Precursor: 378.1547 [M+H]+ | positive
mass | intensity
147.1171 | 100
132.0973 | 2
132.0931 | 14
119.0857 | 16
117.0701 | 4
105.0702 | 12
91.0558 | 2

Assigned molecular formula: C20H24FNO3S
Name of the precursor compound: 2-[(4-tert-butylphenyl)methanesulfonyl]-N-(2-fluorophenyl)propanamide
Give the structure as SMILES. CC(C(=O)Nc1ccccc1F)S(=O)(=O)Cc1ccc(C(C)(C)C)cc1
MS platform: Bruker timsTOF Pro 2
Energy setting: 40 eV
Collision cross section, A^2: 181.4
